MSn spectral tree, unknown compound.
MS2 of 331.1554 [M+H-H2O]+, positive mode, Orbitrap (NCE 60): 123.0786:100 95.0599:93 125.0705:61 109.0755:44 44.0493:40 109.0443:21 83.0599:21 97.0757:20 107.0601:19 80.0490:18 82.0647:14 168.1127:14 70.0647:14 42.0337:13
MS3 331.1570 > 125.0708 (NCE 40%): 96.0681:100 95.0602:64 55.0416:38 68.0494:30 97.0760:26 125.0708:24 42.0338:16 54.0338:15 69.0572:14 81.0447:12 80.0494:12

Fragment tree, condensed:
C17H20FN4O2+ -(C11H11FN2O)-> C6H9N2O+
FORMULA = C17H21FN4O3
SMILES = n1cc(C2CN(C(=O)NCc3ccc(CO)c(F)c3)CCO2)cn1C
